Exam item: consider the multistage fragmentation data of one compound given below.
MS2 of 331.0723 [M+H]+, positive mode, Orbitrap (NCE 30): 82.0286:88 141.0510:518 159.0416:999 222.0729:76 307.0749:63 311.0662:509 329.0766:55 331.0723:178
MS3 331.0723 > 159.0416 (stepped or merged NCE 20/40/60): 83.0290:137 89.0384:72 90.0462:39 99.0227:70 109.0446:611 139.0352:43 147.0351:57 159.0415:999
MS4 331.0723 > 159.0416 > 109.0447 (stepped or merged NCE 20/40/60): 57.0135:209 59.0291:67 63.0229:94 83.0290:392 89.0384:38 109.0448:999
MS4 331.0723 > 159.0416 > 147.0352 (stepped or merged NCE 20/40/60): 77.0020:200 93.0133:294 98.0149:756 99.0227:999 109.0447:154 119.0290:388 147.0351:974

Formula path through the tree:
C14H14F3N2O2S+ -(C6H8N2O2S)-> C8H6F3+ -(CF2)-> C7H6F+
FORMULA	C14H13F3N2O2S
SMILES	Cn1c(SCc2cccc(C(F)(F)F)c2)cc(=O)n(C)c1=O
